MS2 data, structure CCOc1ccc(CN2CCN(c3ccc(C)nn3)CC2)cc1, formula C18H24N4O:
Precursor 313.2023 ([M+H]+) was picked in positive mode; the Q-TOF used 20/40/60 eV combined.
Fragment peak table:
- up to 5%: 79.0552 [C6H7+]
- 5 to 30%: 77.0395 [C6H5+], 313.2031 [C18H25N4O+]
- over 30%: 107.0498 [C7H7O+], 135.0812 [C9H11O+]
